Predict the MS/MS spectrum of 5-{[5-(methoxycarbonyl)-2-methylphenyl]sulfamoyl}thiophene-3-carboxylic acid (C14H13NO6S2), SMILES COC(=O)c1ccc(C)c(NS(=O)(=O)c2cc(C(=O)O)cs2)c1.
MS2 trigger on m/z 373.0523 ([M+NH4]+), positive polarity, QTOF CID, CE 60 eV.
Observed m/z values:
186.037 3
174.953 13 C5H3O3S2+
165.079 8
164.070 13 C9H10NO2+
156.081 5
150.054 3 C8H8NO2+
136.076 14 C8H10NO+
134.061 33 C8H8NO+
133.052 2 C8H7NO+
114.985 2
109.983 15 C5H2OS+
105.058 100 C7H7N+
104.050 69 C7H6N+
81.988 7 C4H2S+
78.047 15
77.039 16 C6H5+
